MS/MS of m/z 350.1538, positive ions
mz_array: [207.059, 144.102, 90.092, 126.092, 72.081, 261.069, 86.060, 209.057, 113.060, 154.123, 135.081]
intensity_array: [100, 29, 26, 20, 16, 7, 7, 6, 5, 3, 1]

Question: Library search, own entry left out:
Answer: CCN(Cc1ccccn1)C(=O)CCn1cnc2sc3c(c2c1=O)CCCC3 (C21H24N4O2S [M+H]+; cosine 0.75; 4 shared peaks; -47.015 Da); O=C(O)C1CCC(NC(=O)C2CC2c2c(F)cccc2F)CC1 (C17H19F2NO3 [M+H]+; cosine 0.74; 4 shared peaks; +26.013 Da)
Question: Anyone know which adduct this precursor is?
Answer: [M+H]+
Question: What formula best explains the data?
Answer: C17H23N3O3S
Question: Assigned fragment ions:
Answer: 207.059 C10H11N2OS+, 144.102 C7H14NO2+, 90.092 C4H12NO+
Question: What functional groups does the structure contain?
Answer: amide, alcohol, thiophene, pyrimidine
Question: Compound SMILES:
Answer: CC(CO)N(C)C(=O)CCn1cnc2sc3c(c2c1=O)CCCC3
Question: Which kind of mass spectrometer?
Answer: Bruker timsTOF Pro 2
Question: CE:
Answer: 40 eV
Question: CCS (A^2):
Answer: 185.6
